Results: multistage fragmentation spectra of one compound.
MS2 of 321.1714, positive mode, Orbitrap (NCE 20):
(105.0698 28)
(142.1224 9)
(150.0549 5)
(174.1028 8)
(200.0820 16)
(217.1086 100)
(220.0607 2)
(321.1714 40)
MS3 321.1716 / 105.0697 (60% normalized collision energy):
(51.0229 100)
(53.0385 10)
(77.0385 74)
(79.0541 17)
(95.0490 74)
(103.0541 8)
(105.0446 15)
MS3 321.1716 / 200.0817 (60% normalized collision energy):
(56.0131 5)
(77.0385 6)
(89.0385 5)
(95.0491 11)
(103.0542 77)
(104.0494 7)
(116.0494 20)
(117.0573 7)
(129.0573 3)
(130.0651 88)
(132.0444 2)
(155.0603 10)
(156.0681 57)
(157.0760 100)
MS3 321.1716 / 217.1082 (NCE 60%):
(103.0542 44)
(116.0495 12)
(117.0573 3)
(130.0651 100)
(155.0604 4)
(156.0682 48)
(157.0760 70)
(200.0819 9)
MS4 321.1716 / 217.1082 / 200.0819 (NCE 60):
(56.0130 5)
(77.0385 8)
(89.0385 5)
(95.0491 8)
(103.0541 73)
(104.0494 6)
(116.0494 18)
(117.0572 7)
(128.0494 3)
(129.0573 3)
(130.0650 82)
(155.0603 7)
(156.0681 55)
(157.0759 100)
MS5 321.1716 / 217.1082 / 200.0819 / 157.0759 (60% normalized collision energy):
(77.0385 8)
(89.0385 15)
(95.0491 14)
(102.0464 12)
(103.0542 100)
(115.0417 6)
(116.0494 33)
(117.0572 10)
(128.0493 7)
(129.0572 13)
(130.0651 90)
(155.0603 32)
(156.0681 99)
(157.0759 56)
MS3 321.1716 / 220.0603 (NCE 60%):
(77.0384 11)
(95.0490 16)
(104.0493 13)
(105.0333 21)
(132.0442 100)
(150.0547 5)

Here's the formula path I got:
C19H21N4O+, minus C11H12N4O gives C8H9+
C19H21N4O+, minus C8H11N gives C11H10N3O+
C19H21N4O+, minus C8H8 gives C11H13N4O+, minus H3N gives C11H10N3O+, minus CHNO gives C10H9N2+
1. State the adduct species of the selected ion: [M+H]+
2. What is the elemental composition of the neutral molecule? C19H20N4O
3. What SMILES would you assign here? CC(NC(=O)NCc1ccccc1-n1ccnc1)c1ccccc1
